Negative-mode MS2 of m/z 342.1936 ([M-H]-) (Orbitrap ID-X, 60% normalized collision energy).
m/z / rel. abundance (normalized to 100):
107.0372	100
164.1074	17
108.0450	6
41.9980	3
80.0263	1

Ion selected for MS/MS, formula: C18H24N5O2-. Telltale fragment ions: 41.9980 = cyanate. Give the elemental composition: C18H25N5O2. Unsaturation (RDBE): 9. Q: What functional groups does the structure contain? urea; benzene ring. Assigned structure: Cc1nc2n(n1)CC(NC(=O)Nc1cccc(OCC(C)C)c1)CC2.
